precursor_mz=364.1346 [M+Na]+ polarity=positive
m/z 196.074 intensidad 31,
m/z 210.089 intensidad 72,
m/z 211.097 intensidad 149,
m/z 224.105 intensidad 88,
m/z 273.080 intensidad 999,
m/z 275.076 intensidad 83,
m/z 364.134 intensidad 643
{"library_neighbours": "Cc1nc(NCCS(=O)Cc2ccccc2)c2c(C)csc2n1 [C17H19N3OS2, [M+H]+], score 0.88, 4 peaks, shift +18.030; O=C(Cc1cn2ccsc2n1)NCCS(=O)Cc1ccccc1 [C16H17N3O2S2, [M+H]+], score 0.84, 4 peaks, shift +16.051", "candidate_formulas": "C12H25ClFN5OS (+0.4 ppm), C20H23NO2S (+1.3 ppm), C11H20N9O2P (-7.0 ppm); 50 CHNOPSFCl formulas within 10 ppm", "formula": "C20H23NO2S", "smiles": "c1(C2(C(=O)NCCS(=O)Cc3ccccc3)CCC2)ccccc1", "instrument": "Bruker timsTOF Pro 2", "collision_energy": "stepped 20/40/60 eV", "ccs": "185.4"}
